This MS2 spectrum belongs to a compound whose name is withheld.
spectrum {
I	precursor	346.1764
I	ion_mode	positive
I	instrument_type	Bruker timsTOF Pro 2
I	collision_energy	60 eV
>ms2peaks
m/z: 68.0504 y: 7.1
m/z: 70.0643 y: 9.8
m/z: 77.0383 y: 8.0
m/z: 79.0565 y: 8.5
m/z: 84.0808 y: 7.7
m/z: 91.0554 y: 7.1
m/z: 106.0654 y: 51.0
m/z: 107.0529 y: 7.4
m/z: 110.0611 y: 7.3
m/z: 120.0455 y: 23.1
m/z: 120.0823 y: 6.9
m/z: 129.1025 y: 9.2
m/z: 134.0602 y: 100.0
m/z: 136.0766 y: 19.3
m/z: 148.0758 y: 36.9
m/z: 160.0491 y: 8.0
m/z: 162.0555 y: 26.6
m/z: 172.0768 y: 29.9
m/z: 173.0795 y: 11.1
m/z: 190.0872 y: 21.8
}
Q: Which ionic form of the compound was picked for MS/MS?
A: [M+H]+
Q: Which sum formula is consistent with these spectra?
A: C18H23N3O4
Q: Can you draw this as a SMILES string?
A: O=C(CCC(=O)N1CCOc2ccccc21)NC1CCCCNC1=O
